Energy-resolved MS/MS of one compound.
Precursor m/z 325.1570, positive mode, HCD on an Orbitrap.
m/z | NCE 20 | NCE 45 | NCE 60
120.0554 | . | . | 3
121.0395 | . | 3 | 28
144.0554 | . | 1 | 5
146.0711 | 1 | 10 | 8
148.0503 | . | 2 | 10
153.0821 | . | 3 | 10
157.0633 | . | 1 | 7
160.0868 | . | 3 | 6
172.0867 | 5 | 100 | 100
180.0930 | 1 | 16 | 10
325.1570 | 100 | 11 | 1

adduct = [M+H]+
formula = C17H17FN6
smiles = N#Cc1cccc(N2CCN(c3ncnc(C4CC4)c3F)CC2)n1
